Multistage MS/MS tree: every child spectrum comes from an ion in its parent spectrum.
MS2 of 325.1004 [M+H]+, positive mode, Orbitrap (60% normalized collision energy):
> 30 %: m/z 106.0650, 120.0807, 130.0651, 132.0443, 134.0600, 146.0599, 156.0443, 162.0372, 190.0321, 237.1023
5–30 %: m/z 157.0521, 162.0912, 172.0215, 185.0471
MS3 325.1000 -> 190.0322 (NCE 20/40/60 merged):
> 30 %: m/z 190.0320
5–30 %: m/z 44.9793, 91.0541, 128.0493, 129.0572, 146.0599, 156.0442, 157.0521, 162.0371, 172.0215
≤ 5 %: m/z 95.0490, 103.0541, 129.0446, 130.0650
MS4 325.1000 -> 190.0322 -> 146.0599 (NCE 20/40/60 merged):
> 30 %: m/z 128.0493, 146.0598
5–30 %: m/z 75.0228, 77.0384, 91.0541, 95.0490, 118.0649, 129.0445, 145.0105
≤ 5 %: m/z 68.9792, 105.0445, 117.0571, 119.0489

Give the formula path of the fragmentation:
C18H17N2O2S+ -(C8H9NO)-> C10H8NOS+ -(CS)-> C9H8NO+
1. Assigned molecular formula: C18H16N2O2S
2. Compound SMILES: C1CC(=O)N(c2ccc(C)cc2)C2(S1)C(=O)Nc1ccccc12
